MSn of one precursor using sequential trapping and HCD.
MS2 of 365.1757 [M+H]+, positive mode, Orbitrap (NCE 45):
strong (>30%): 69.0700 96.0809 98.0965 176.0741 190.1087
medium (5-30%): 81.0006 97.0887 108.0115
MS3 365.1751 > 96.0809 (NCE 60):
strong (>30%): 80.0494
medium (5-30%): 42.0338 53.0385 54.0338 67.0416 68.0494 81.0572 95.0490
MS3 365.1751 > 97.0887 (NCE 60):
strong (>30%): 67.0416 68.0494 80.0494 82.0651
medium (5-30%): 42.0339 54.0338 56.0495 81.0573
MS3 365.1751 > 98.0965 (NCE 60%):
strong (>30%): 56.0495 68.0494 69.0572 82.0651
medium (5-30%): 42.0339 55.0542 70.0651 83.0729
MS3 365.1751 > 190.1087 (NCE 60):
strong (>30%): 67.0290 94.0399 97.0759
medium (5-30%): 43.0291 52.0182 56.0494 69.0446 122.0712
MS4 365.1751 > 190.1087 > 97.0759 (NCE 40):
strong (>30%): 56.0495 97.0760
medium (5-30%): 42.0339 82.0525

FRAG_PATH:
C16H25N6O2S+ -(C10H15N5O2S)-> C6H10N+
C16H25N6O2S+ -(C10H14N5O2S)-> C6H11N+
C16H25N6O2S+ -(C10H13N5O2S)-> C6H12N+
C16H25N6O2S+ -(C7H13NO2S)-> C9H12N5+ -(C4H3N3)-> C5H9N2+
Composition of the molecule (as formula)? C16H24N6O2S. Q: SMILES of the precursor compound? Cc1cc(C)n(-c2ccnc(NC3CCN(S(C)(=O)=O)CC3C)n2)n1.
